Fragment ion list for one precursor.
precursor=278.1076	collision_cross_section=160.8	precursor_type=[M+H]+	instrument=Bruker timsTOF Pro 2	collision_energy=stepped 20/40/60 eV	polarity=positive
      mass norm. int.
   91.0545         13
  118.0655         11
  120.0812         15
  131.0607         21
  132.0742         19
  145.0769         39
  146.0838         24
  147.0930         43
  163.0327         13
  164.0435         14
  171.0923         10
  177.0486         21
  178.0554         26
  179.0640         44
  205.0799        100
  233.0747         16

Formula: C12H15N5OS
Smiles: Cc1ccc(-n2nnnc2SC(C)C(N)=O)c(C)c1
